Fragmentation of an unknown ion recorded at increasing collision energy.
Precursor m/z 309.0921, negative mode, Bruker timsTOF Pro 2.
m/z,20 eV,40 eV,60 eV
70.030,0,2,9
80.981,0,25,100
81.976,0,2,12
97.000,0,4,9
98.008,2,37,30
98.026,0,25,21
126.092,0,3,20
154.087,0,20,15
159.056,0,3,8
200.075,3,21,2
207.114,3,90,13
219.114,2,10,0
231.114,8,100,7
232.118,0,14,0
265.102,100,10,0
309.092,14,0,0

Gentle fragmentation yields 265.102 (C13H17N2O2S-) as the main ion, while stronger fragmentation makes 80.981 (C4HS-) the main ion.
{"adduct": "[M-H]-", "fragments": "265.102 C13H17N2O2S-, 154.087 C8H12NO2-, 126.092 C7H12NO-, 98.026 C4H4NO2-, 98.008 C4H4NS-, 80.981 C4HS-", "formula": "C14H18N2O4S", "smiles": "CC(C)CN1CC(C(=O)Nc2cc(C(=O)O)cs2)CC1=O"}
